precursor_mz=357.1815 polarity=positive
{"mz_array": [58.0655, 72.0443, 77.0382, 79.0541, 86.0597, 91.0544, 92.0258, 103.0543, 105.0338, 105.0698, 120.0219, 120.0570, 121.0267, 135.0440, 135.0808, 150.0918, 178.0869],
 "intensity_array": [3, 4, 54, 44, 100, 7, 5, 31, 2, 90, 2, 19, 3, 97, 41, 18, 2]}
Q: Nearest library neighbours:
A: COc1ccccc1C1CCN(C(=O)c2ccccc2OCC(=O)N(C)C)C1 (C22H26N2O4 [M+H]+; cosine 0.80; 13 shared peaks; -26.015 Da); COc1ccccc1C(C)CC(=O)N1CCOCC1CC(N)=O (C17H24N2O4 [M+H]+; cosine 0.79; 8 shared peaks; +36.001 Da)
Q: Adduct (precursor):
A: [M+H]+
Q: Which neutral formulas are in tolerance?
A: C20H24N2O4 (+1.7 ppm), C16H28F3O3P (+4.0 ppm), C12H29ClN6O2S (-5.3 ppm), C15H33ClN2OS2 (+5.4 ppm), C12H25FN4O7 (+9.8 ppm); 61 CHNOPSFCl formulas within 10 ppm
Q: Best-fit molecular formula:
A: C20H24N2O4
Q: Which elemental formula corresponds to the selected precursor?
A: C20H25N2O4+
Q: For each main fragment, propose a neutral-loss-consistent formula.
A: 135.0440 C8H7O2+, 105.0698 C8H9+, 86.0597 C4H8NO+
Q: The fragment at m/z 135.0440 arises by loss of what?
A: C12H18N2O2
Q: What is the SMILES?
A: c1ccc(OCC(=O)N(C)C)c(C(=O)NCCc2ccccc2OC)c1
Q: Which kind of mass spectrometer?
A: Bruker timsTOF Pro 2
Q: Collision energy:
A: 60 eV
Q: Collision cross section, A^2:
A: 187.0
